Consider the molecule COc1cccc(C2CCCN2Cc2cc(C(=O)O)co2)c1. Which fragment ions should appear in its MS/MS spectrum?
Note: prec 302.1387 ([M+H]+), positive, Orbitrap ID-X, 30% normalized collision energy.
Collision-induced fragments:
125.0229; 100% | 159.0801; 5% | 161.0959; 15% | 176.1069; 9% | 302.1388; 3%
